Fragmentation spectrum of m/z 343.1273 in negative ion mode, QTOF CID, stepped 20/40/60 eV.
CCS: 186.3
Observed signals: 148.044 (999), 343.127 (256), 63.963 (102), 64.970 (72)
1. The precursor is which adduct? [M-H]-
2. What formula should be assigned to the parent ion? C14H23N4O2S2-
3. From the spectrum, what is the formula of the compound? C14H24N4O2S2
4. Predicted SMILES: CCc1nsc(N2CCCC(S(=O)(=O)NC3CCCC3)C2)n1
